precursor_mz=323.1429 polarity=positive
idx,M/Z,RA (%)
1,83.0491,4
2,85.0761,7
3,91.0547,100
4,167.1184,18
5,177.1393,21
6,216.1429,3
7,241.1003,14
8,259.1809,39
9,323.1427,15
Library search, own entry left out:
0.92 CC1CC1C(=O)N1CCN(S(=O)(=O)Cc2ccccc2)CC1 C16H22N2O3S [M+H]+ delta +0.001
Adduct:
[M+H]+
Give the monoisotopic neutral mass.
322.1351
Anyone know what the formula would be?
C16H22N2O3S
Notes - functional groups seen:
amide, sulfonamide, benzene ring, piperazine
Exam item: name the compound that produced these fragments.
1-cyclobutanecarbonyl-4-phenylmethanesulfonylpiperazine
Proposed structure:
O=C(C1CCC1)N1CCN(S(=O)(=O)Cc2ccccc2)CC1
Which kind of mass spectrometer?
Bruker timsTOF Pro 2
CE:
20 eV
CCS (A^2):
173.1
